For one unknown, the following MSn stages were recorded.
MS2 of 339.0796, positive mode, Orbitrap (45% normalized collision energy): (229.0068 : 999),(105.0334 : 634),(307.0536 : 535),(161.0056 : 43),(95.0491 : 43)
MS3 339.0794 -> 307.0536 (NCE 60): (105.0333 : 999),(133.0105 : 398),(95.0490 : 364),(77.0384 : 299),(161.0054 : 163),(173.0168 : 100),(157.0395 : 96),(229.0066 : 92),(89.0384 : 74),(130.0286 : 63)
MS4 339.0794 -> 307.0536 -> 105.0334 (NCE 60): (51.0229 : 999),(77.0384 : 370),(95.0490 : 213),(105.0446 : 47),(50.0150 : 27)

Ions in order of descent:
C18H15N2O3S+ -(CH4O)-> C17H11N2O2S+ -(C10H6N2OS)-> C7H5O+
{"adduct": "[M+H]+", "formula": "C18H14N2O3S", "smiles": "c1(-c2nc(NC(=O)OC)sc2C(=O)c2ccccc2)ccccc1"}
